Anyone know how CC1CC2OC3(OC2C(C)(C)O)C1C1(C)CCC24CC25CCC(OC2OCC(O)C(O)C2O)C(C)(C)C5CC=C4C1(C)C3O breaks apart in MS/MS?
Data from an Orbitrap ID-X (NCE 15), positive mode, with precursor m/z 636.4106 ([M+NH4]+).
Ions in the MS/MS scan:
275.202 <11>
410.029 <17>
433.310 <19>
451.321 <74>
469.331 <97>
487.342 <100>
583.364 <26>
601.373 <29>
618.399 <28>
619.385 <11>
